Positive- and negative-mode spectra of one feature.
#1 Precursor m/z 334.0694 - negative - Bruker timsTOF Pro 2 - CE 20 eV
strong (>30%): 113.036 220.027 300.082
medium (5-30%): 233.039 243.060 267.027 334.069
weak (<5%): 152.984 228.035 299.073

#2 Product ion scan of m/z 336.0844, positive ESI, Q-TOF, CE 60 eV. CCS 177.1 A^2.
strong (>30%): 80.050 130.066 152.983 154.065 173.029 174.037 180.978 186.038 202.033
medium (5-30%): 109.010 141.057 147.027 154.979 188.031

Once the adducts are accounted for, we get 335.0767 from 334.0694 as [M-H]-, 335.0771 from 336.0844 as [M+H]+.
1. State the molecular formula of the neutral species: C15H17N3O2S2
2. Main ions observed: from the [M+H]+ precursor, 202.033 C11H8NOS+, 186.038 C11H8NS+, 174.037 C10H8NS+, 173.029 C10H7NS+, 152.983 C7H5S2+
3. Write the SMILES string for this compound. c1cccn1-c1sc2c(c1C(=O)NCC(=O)NC)CCSC2
